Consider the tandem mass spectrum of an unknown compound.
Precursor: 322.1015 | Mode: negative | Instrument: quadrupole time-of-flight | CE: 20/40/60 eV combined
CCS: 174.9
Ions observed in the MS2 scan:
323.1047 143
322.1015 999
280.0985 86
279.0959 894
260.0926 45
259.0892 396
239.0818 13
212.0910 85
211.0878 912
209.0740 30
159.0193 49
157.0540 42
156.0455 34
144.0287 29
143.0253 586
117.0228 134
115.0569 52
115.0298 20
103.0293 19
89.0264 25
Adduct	[M-H]-
Neutral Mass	323.1081
Precursor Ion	C15H14F2N3O3-
Neutral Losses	CHNO (isocyanic acid) to 279.0959
Formula	C15H15F2N3O3
Groups	amide, benzene ring
Smiles	NC(=O)c1nc2cc(NC(=O)C3(C(F)F)CCCC3)ccc2o1
